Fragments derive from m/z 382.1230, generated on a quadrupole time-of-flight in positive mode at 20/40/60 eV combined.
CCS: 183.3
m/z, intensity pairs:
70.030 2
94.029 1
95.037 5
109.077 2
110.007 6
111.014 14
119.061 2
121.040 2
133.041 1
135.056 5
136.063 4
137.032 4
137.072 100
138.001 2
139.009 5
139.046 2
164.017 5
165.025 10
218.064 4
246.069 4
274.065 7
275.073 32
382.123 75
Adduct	[M+H]+
Neutral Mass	381.1147
Formula	C20H19N3O3S
Smiles	Cc1ccc(OCc2nc(CC(=O)N3CCOc4ccncc43)cs2)cc1
